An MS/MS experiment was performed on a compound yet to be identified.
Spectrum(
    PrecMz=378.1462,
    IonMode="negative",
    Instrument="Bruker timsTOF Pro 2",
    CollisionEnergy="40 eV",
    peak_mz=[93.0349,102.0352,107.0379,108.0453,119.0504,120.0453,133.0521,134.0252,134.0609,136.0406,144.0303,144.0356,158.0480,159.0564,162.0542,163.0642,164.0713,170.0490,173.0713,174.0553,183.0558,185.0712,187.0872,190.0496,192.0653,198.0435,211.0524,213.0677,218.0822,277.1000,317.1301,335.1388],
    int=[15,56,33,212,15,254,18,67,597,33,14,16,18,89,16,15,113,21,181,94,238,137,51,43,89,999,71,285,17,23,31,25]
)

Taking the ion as [M-H]-, the neutral mass is 378.1462 + 1.0073 = 379.1535 Da.
Against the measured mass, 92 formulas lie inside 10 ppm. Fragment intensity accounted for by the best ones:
C21H21N3O4 +0.7 ppm, 100%
C14H21N9O2S -1.1 ppm, 100%
C11H19F2N9O4 +1.8 ppm, 100%
C18H22FN3O5 -2.3 ppm, 100%
C16H22ClN7O2 +3.0 ppm, 100%
Rather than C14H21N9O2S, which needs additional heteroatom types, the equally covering C21H21N3O4 is selected (+0.7 ppm, RDBE 13).
Assign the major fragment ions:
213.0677 C12H9N2O2-, loss of C9H11NO2
198.0435 C11H6N2O2-, loss of C10H14NO2
183.0558 C11H7N2O-, loss of C10H13NO3
134.0609 C8H8NO-, loss of C13H12N2O3
120.0453 C7H6NO-, loss of C14H14N2O3
Structure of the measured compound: N-(3,4-dihydro-2H-1,5-benzodioxepin-7-yl)-3-(3-methyl-4-oxo-3,4-dihydroquinazolin-2-yl)propanamide, C21H21N3O4, Cn1c(CCC(=O)Nc2ccc3c(c2)OCCCO3)nc2ccccc2c1=O.
